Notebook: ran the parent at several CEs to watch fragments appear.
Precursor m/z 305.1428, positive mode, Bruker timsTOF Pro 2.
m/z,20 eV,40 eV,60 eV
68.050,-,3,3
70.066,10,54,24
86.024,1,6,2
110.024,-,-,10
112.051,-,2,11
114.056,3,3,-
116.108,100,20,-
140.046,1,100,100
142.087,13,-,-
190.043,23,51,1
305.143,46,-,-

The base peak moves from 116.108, C6H14NO+, at the lowest energy to 140.046, C5H6N3O2+, at the highest.
Adduct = [M+H]+
Fragments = 190.043 C6H6F2N3O2+; 142.087 C7H12NO2+; 140.046 C5H6N3O2+; 116.108 C6H14NO+; 70.066 C4H8N+
Formula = C12H18F2N4O3
Smiles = n1(C)nc(NC(=O)N2CCC(OCC)C2)cc1OC(F)F
